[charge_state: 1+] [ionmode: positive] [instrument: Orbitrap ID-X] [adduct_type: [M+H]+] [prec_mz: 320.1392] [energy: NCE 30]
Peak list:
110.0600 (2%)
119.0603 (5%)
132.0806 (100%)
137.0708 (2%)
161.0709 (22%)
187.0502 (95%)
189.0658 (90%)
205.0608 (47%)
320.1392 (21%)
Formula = C19H17N3O2
Smiles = Cc1ccc2ncc(C(=O)N3CCc4ccccc4C3)c(=O)n2c1
